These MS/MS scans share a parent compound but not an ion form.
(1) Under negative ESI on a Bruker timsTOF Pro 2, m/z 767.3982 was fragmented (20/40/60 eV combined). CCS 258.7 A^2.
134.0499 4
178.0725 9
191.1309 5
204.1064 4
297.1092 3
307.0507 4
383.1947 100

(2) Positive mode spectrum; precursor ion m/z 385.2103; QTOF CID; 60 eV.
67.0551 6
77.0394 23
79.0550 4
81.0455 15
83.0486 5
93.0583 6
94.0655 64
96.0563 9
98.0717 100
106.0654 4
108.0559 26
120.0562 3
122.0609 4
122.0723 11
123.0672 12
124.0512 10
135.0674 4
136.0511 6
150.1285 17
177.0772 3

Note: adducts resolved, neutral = 384.2027 from 767.3982 as [2M-H]-, 384.2030 from 385.2103 as [M+H]+.
1. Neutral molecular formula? C18H24N8O2
2. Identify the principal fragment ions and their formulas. from the [M+H]+ precursor, 124.0512 C5H6N3O+, 122.0723 C6H8N3+, 108.0559 C5H6N3+, 98.0717 C4H8N3+, 81.0455 C4H5N2+
3. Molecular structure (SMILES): C1c2c(nnn2CC(C)C)CCC1c1nc(CC(=O)Nc2ccn(C)n2)no1
